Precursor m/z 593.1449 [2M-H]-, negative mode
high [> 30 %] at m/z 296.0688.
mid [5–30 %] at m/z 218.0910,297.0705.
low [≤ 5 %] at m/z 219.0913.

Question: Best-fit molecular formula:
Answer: C10H14F3N3O2S
Question: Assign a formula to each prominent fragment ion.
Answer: 296.0688 C10H13F3N3O2S-; 218.0910 C9H11F3N3-
Question: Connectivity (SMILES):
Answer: CS(=O)(=O)N1CCC(c2ncc(C(F)(F)F)[nH]2)CC1
Question: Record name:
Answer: 1-methanesulfonyl-4-[5-(trifluoromethyl)-1H-imidazol-2-yl]piperidine
Question: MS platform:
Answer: Bruker timsTOF Pro 2
Question: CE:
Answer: 40 eV
Question: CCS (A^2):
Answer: 228.2
